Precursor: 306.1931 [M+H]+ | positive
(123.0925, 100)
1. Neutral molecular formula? C15H23N5O2
2. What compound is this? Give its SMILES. Cc1noc(C2CCC(CNCc3c(C)nn(C)c3C)O2)n1
3. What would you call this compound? {[(2R,5S)-5-(3-methyl-1,2,4-oxadiazol-5-yl)oxolan-2-yl]methyl}[(1,3,5-trimethyl-1H-pyrazol-4-yl)methyl]amine
4. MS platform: Bruker timsTOF Pro 2
5. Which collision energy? 20 eV
6. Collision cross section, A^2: 170.3
